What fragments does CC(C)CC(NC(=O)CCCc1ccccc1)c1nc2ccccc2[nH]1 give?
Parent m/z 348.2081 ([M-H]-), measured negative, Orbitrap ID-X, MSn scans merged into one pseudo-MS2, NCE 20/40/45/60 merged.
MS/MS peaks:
202.1340 100 C12H16N3-
117.0454 38 C7H5N2-
185.1075 21 C12H13N2-
348.2060 20 C22H26N3O-
143.0609 15 C9H7N2-
58.0292 6 C2H4NO-
41.0142 4
130.0531 3 C8H6N2-
